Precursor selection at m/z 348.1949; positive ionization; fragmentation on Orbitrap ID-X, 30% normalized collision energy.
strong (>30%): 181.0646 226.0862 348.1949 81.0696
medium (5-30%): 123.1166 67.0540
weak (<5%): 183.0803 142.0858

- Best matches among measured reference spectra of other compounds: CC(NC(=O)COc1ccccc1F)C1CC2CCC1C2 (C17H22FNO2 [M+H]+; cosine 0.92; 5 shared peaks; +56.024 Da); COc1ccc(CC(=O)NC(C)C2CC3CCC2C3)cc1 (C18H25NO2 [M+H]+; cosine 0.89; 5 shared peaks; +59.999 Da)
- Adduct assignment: [M+H]+
- Formula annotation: C23H25NO2
- What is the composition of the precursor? C23H26NO2+
- Give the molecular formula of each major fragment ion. 226.0862 C14H12NO2+, 181.0646 C13H9O+, 81.0696 C6H9+
- Structure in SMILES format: CC(NC(=O)C1c2ccccc2Oc2ccccc21)C1CC2CCC1C2
